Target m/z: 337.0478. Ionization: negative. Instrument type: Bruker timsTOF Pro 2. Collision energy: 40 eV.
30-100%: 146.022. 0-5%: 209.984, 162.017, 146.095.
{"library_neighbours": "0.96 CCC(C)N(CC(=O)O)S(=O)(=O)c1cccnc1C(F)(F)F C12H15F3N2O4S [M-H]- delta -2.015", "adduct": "[M-H]-", "formula": "C12H13F3N2O4S", "fragments": "146.022 C6H3F3N-", "smiles": "O=C(O)C1CCCCN1S(=O)(=O)c1cccnc1C(F)(F)F", "name": "1-{[2-(trifluoromethyl)pyridin-3-yl]sulfonyl}piperidine-2-carboxylic acid"}
